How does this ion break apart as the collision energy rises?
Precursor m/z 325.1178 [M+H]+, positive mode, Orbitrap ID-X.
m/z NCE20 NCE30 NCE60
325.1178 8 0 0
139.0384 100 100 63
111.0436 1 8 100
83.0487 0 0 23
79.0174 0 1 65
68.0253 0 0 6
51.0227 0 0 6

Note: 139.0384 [C7H7O3+] is the top peak at low CE, replaced by 111.0436 [C6H7O2+] once the energy is high.
1. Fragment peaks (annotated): 139.0384 C7H7O3+; 111.0436 C6H7O2+; 83.0487 C5H7O+; 79.0174 C5H3O+
2. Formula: C18H16N2O4
3. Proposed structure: COC(=O)c1ccc(Cn2cnc(-c3ccc(C)cc3)cc2=O)o1
